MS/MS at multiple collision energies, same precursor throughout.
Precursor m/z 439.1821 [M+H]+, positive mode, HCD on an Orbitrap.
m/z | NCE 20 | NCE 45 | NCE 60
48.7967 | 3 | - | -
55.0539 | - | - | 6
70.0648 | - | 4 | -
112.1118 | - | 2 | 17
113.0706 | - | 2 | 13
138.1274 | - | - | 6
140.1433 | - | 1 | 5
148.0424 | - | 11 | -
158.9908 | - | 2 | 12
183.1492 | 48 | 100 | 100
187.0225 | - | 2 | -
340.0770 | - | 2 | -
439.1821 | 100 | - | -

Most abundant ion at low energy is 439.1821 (C20H28FN4O4S+); at high energy it is 183.1492 (C10H19N2O+).
Question: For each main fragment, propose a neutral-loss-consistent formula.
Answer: 183.1492 C10H19N2O+, 158.9908 C6H4FO2S+, 113.0706 C5H9N2O+, 112.1118 C7H14N+
Question: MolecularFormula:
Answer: C20H27FN4O4S
Question: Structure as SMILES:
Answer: c1cc(F)ccc1S(=O)(=O)CCc1noc(C(=O)NCCCN2CCCC(C)C2)n1
Question: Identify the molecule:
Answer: 3-[2-(4-FLUOROBENZENESULFONYL)ETHYL]-N-[3-(3-METHYLPIPERIDIN-1-YL)PROPYL]-1,2,4-OXADIAZOLE-5-CARBOXAMIDE
